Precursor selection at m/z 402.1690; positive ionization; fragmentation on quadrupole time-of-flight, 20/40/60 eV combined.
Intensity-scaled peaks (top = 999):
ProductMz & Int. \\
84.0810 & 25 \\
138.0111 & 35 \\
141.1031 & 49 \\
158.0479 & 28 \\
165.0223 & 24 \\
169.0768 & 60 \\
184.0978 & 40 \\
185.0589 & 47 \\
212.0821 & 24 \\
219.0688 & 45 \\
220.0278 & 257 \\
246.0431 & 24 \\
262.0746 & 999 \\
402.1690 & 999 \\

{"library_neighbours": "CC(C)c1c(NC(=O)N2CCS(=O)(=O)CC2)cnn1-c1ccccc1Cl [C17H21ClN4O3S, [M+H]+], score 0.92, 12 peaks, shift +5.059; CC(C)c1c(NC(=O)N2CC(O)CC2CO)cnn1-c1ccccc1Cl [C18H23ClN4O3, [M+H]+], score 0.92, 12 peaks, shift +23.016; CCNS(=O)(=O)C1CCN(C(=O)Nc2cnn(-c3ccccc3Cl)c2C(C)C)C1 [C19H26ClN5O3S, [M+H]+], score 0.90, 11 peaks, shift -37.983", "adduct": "[M+H]+", "neutral_mass": "401.1619", "formula": "C20H24ClN5O2", "fragments": "262.0746 C13H13ClN3O+, 220.0278 C10H7ClN3O+, 169.0768 C11H9N2+", "smiles": "CC(C)c1c(NC(=O)N2CC(=O)N(CC3CC3)C2)cnn1-c1ccccc1Cl", "name": "N-[1-(2-chlorophenyl)-5-(propan-2-yl)-1H-pyrazol-4-yl]-3-(cyclopropylmethyl)-4-oxoimidazolidine-1-carboxamide"}
